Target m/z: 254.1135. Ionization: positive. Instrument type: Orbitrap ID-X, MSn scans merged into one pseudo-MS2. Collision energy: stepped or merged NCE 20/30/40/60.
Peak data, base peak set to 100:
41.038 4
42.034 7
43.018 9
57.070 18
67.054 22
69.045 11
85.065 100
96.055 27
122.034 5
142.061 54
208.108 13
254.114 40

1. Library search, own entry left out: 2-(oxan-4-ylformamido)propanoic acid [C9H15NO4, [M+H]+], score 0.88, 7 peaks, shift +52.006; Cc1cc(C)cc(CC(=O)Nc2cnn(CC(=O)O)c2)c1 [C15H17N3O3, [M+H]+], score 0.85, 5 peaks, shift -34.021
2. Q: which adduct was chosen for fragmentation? [M+H]+
3. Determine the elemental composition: C11H15N3O4
4. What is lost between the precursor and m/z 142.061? C6H8O2
5. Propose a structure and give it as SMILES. O=C(O)Cn1cc(NC(=O)C2CCCCO2)cn1
